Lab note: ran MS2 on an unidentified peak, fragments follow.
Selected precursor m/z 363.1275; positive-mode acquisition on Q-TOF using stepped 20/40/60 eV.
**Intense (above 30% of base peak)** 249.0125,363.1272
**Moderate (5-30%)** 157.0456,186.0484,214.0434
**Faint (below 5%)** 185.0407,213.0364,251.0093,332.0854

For [M+H]+ the neutral molecule weighs 363.1275 - 1.0073 = 362.1202.
Accurate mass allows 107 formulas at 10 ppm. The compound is C19H20ClFN2O2 (+1.4 ppm, 10 rings plus double bonds).
Annotated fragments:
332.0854 C18H16ClFNO2+, loss of methylamine (CH5N)
249.0125 C13H7ClFO2+, loss of C6H14N2
157.0456 C11H6F+, loss of C8H15ClN2O2
Likely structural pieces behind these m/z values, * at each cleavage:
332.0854 *C1CCN(C(=O)c2cc(Cl)ccc2Oc2ccc(F)cc2)CC1
249.0125 *C(=O)c1cc(Cl)ccc1Oc1ccc(F)cc1
Formula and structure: C19H20ClFN2O2; CNC1CCN(C(=O)c2cc(Cl)ccc2Oc2ccc(F)cc2)CC1
